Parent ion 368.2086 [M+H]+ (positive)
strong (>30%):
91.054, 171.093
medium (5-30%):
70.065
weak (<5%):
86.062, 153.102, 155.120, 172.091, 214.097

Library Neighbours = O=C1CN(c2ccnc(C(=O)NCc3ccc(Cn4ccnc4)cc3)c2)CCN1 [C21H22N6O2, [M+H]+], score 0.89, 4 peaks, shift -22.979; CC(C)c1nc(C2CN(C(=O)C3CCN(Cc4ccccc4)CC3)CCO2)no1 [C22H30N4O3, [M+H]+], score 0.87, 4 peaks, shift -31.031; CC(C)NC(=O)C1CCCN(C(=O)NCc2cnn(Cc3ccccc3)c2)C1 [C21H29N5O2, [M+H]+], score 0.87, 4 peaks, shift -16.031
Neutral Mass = 367.2008
Formula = C20H25N5O2
Diagnostic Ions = 91.054 = benzyl/tropylium, 70.065 = pyrrolinium (proline/pyrrolidine immonium)
Smiles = O=C(NC1CC1)C1CCCN1C(=O)NCc1cnn(Cc2ccccc2)c1
Instrument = Bruker timsTOF Pro 2
Collision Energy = 40 eV
Ccs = 197.9
